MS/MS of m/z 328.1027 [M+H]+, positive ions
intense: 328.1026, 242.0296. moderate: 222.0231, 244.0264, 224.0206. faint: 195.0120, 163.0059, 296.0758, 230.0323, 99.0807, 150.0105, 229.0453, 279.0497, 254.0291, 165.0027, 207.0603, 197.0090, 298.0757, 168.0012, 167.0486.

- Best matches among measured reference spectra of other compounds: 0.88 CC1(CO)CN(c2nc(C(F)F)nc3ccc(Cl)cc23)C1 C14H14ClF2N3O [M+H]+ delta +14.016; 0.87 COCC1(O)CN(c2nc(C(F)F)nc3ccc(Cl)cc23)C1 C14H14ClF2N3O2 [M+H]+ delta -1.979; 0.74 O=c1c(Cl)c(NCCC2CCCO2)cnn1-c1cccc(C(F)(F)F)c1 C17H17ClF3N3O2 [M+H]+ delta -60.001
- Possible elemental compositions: C7H18Cl2F3N7 (+0.4 ppm), C15H16ClF2N3O (+1.3 ppm), C15H19ClFN3S (-5.5 ppm), C8H19ClN7O3P (-6.5 ppm), C12H16F3NO6 (+7.5 ppm); 59 CHNOPSFCl formulas within 10 ppm
- Which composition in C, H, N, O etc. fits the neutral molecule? C15H16ClF2N3O
- Main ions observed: 296.0758 C14H13ClF2N3+, 242.0296 C10H7ClF2N3+, 222.0231 C10H6ClFN3+, 195.0120 C9H5ClFN2+, 163.0059 C8H4ClN2+
- SMILES: COCC1(C)CN(c2nc(C(F)F)nc3ccc(Cl)cc23)C1
- Library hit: 6-chloro-2-(difluoromethyl)-4-[3-(methoxymethyl)-3-methylazetidin-1-yl]quinazoline
- Which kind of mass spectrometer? Bruker timsTOF Pro 2
- CE: 20/40/60 eV combined
- Collision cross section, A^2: 173.4
